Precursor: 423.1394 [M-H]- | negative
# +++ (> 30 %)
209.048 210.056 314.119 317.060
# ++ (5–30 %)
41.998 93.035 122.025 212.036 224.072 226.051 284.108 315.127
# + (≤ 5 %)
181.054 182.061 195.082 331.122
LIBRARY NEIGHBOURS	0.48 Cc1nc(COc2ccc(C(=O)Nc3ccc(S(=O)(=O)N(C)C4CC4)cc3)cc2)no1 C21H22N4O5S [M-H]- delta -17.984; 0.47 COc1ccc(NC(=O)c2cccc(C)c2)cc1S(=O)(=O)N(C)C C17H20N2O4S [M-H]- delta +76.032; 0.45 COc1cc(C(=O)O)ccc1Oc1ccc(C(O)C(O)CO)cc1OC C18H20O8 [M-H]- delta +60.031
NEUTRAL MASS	424.1457
FORMULA	C23H24N2O4S
PRECURSOR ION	C23H23N2O4S-
FRAGMENTS	317.060 C15H13N2O4S-, 315.127 C21H17NO2-, 314.119 C21H16NO2-, 224.072 C14H10NO2-, 210.056 C13H8NO2-, 209.048 C13H7NO2-, 93.035 C6H5O-, 41.998 CNO-
GROUPS	amide, sulfonamide, benzene ring
SMILES	O=S(=O)(c1ccc(NC(=O)c2ccc(OCCc3ccccc3)cc2)cc1)N(C)C
INSTRUMENT	Orbitrap ID-X
COLLISION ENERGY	60% (normalized)
